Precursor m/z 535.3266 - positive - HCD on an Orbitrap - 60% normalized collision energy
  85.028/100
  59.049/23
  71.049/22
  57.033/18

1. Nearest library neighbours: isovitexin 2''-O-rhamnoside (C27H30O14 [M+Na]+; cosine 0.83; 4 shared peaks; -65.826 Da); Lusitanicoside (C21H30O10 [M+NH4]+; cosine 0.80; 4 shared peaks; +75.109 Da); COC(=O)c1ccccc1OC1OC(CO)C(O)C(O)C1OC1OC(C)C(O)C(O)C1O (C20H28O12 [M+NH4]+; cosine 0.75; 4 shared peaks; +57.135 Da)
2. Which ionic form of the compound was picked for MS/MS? [M+H]+
3. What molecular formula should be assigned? C30H46O8
4. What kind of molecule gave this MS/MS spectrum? Steroids and steroid derivatives / Steroid lactones
5. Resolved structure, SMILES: COC1C(O)C(C)OC(OC2CCC3(C)C(CCC4C3CCC3(C)C(C5=CC(=O)OC5)CCC43O)C2)C1O
6. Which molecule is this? Neriifolin
